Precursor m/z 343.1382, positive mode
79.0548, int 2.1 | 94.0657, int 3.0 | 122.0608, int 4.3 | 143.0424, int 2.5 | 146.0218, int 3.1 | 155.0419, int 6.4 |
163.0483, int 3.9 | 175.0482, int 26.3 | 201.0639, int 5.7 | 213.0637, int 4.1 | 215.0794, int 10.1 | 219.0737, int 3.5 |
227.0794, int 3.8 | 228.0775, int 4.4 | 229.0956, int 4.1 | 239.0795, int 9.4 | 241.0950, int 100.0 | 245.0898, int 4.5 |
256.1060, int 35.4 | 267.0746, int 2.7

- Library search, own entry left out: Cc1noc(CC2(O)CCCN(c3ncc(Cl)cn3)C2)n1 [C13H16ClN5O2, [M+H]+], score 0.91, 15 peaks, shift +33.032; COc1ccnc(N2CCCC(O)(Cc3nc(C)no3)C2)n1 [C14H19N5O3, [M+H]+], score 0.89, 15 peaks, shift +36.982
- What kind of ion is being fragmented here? [M+H]+
- So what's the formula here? C15H17F3N4O2
- Main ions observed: 241.0950 C12H12F3N2+, 239.0795 C12H10F3N2+, 215.0794 C10H10F3N2+, 175.0482 C7H6F3N2+, 155.0419 C7H5F2N2+
- Proposed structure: c1(C(F)(F)F)cccc(N2CCCC(O)(Cc3nc(C)no3)C2)n1
- Which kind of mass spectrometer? Bruker timsTOF Pro 2
- Energy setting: 40 eV
- CCS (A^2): 171.5
